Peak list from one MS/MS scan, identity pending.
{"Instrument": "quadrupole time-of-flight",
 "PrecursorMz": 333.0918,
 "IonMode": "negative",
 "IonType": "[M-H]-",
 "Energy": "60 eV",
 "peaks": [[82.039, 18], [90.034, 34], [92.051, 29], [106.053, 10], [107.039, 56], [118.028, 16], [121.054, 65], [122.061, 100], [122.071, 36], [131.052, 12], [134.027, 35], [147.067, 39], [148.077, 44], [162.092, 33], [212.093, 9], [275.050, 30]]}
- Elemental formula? C16H18N2O4S
- Give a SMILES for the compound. CCC(=O)Nc1ccc(S(=O)(=O)Nc2ccc(C)c(O)c2)cc1
- Name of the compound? N-{4-[(3-hydroxy-4-methylphenyl)sulfamoyl]phenyl}propanamide
